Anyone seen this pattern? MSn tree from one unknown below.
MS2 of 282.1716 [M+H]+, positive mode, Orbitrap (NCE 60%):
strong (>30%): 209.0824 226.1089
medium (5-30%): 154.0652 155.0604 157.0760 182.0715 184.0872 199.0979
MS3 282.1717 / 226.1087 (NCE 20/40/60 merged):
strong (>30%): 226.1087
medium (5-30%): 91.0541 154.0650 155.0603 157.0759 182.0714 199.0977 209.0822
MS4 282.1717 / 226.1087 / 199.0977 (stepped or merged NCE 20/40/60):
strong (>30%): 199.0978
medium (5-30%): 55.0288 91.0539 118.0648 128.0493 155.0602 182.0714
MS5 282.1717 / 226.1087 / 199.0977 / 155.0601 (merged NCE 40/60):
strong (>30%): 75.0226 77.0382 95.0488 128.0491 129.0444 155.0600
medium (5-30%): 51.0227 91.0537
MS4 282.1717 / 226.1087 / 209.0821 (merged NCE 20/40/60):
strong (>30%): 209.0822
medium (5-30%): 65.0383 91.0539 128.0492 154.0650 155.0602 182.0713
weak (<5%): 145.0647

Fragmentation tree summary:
C16H20N5+, minus C4H8 gives C12H12N5+, minus CHN gives C11H11N4+, minus CH4N2 gives C10H7N2+
C16H20N5+, minus C4H8 gives C12H12N5+, minus H3N gives C12H9N4+
Formula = C16H19N5
Class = Organoheterocyclic compounds > Azoles > Pyrazoles
Smiles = Cc1ccc(-c2nn(C(C)(C)C)c3ncnc(N)c23)cc1
